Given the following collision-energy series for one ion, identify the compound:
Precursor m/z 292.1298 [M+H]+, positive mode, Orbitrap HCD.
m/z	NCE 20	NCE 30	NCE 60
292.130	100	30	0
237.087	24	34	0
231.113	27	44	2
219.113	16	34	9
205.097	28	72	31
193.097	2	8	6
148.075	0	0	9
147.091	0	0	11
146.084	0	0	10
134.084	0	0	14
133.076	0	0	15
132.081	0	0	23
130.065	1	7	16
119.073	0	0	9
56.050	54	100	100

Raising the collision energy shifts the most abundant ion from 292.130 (C14H18N3O4+) to 56.050 (C3H6N+).
- Identify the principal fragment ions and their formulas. 237.087 C11H13N2O4+, 231.113 C13H15N2O2+, 219.113 C12H15N2O2+, 205.097 C11H13N2O2+, 147.091 C9H11N2+, 134.084 C8H10N2+, 133.076 C8H9N2+, 132.081 C9H10N+
- What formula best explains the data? C14H17N3O4
- Structure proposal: c1(N2CCOCC2=O)ccc(N2CC(CN)OC2=O)cc1
